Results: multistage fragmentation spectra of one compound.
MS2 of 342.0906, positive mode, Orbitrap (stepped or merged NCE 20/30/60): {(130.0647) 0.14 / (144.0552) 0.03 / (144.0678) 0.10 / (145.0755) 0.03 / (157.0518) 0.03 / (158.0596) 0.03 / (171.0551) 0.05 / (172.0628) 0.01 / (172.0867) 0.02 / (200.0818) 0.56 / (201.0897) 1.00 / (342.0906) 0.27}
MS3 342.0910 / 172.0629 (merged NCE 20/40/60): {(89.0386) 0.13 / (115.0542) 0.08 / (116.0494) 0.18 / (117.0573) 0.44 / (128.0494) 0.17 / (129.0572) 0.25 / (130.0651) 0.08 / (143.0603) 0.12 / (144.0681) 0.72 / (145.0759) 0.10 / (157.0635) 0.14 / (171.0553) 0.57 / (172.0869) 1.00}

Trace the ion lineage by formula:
C17H16N3O3S+, minus C7H8NO2S gives C10H8N2O+
- Fragmented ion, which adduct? [M+H]+
- Give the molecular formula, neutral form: C17H15N3O3S
- Elucidated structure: O=c1ccc(-c2ccccc2NS(=O)(=O)c2ccccc2)nn1C
